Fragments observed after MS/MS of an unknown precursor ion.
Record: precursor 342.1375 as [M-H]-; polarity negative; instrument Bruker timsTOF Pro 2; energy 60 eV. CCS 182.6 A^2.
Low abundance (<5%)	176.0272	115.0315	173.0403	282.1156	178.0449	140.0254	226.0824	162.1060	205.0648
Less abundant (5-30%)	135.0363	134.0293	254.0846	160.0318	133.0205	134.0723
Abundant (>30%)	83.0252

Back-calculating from [M-H]-, 342.1375 + 1.0073 yields a neutral mass of 343.1448 Da.
Accurate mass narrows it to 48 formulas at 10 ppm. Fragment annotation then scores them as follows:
C18H22N3O2P -0.5 ppm, 99%
C17H18FN5O2 +0.9 ppm, 100%
C12H19ClFN9 +3.4 ppm, 97%
C17H27ClNO2P -5.9 ppm, 97%
C12H21N7O3S +6.2 ppm, 99%
C17H18FN5O2 is favoured by the fragmentation data (+0.9 ppm; RDBE 11).
Annotated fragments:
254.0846 C13H9FN5-, loss of C4H8O2
176.0272 C8H3FN3O-, loss of C9H14N2O
160.0318 C8H3FN3-, loss of C9H14N2O2
135.0363 C7H4FN2-, loss of C10H13N3O2
134.0723 C7H8N3-, loss of C10H9FN2O2
134.0293 C7H3FN2-, loss of C10H14N3O2
133.0205 C7H2FN2-, loss of C10H15N3O2
83.0252 C3H3N2O-, loss of C14H14FN3O
Annotation: Cc1nc(C2(NC(=O)c3cc(F)cc4[nH]cnc34)CCCCC2)no1, C17H18FN5O2
